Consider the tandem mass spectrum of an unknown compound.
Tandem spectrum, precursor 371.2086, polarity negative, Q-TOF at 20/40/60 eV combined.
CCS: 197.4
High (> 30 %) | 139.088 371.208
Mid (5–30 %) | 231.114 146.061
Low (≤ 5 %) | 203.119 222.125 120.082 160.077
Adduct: [M-H]-
Neutral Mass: 372.2161
Formula: C20H28N4O3
Name: N-(3-tert-butyl-1,2-oxazol-5-yl)-2-({[(2-ethylphenyl)carbamoyl]methyl}(methyl)amino)acetamide
Smiles: CCc1ccccc1NC(=O)CN(C)CC(=O)Nc1cc(C(C)(C)C)no1
